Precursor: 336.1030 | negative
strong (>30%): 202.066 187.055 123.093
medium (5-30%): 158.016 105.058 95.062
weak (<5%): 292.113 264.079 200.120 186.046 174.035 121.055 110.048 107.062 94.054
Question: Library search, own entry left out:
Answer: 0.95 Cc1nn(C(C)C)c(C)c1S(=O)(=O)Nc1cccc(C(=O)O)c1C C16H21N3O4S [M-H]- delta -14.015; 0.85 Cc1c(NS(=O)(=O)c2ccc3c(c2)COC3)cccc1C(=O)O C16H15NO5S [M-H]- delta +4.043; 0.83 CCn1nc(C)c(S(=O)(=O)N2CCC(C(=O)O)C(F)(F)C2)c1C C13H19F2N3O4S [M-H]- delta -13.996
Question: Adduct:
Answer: [M-H]-
Question: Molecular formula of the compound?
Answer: C15H19N3O4S
Question: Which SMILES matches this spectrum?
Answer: CCn1nc(C)c(S(=O)(=O)Nc2cccc(C(=O)O)c2C)c1C
Question: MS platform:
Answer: Bruker timsTOF Pro 2
Question: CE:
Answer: 40 eV
Question: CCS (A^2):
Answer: 171.6
